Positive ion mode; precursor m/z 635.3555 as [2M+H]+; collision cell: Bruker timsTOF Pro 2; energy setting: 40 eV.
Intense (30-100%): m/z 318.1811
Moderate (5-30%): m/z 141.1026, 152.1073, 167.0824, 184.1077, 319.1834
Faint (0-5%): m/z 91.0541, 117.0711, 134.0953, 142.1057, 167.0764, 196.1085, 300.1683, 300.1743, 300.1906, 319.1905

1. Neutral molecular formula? C17H23N3O3
2. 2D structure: CC(C)(C)c1cc(NC(=O)NC(CO)Cc2ccccc2)no1
